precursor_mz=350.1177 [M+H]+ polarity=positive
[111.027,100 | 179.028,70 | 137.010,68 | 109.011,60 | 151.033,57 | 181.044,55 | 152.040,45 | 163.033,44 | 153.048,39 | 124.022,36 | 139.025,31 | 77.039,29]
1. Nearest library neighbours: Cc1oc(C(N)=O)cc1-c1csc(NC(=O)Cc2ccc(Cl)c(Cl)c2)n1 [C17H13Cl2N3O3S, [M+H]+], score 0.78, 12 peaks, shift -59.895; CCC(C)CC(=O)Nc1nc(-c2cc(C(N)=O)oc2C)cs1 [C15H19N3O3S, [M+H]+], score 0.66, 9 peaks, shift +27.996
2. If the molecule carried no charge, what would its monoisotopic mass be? 349.1096
3. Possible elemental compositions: C16H19N3O4S (+2.3 ppm), C19H16ClN5 (+2.9 ppm), C12H23F3NO3PS (+4.5 ppm), C14H18F3N3O2S (+9.3 ppm); 87 CHNOPSFCl formulas within 10 ppm
4. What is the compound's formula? C16H19N3O4S
5. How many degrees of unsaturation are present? 9
6. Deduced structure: Cc1oc(C(N)=O)cc1-c1csc(NC(=O)COC2CCCC2)n1
7. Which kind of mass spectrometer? Bruker timsTOF Pro 2
8. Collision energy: 60 eV
9. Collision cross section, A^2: 191.1
